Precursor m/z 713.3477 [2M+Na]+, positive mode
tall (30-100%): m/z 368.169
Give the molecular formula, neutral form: C17H23N5O3. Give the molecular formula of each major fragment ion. 368.169 C17H23N5NaO3+. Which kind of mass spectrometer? Bruker timsTOF Pro 2. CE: 20 eV. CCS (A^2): 261.7.
